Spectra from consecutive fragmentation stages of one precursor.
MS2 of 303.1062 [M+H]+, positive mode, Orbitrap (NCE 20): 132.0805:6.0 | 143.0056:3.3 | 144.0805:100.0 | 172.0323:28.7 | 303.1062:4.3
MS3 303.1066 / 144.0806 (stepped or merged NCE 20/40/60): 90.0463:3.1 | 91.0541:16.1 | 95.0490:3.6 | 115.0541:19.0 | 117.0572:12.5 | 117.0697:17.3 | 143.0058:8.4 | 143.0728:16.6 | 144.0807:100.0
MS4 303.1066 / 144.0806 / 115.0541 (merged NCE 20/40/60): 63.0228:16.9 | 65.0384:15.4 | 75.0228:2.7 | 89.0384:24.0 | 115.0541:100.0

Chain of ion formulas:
C17H17ClFN2+, minus C7H7ClFN gives C10H10N+, minus CH3N gives C9H7+
formula	C17H16ClFN2
smiles	Fc1cccc(Cl)c1CNCCc1c[nH]c2ccccc12
